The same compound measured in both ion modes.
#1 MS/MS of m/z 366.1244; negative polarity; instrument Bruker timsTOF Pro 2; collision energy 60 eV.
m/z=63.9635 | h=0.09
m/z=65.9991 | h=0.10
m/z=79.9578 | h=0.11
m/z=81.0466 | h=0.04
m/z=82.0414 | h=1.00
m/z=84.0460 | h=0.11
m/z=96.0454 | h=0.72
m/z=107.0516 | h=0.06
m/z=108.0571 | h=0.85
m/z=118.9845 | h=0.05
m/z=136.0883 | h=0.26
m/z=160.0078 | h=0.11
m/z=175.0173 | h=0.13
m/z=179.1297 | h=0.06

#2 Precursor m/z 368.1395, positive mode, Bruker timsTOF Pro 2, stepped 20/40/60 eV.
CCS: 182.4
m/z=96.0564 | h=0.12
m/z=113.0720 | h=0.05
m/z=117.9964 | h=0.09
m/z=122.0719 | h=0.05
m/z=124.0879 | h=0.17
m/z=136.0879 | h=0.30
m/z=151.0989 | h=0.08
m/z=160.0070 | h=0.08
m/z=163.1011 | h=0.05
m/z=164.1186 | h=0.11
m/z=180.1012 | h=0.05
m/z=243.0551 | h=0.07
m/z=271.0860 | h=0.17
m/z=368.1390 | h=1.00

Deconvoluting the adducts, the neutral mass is 367.1317 from 366.1244 as [M-H]-, 367.1322 from 368.1395 as [M+H]+.
Molecular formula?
C15H21N5O4S
Assigned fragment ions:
from the [M-H]- precursor, 175.0173 C5H7N2O3S-; 136.0883 C7H10N3-; 108.0571 C5H6N3-; 96.0454 C5H6NO-; 82.0414 C3H4N3-
Write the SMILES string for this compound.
CCn1nccc1N1CCCC(NS(=O)(=O)c2c(C)noc2C)C1=O
